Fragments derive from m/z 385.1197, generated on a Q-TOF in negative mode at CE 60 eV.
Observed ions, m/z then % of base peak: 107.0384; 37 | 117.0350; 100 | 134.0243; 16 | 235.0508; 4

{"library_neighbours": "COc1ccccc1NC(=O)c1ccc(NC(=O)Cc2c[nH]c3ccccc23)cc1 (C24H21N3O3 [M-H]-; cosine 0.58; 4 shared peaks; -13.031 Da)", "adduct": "[M-H]-", "formula": "C23H18N2O4", "precursor_ion": "C23H17N2O4-", "fragments": "235.0508 C14H7N2O2-, 134.0243 C7H4NO2-, 117.0350 C8H5O-, 107.0384 C6H5NO-", "smiles": "c1cccc(OC)c1NC(=O)c1ccccc1NC(=O)c1cc2ccccc2o1", "name": "N-{2-[(2-methoxyphenyl)carbamoyl]phenyl}-1-benzofuran-2-carboxamide"}
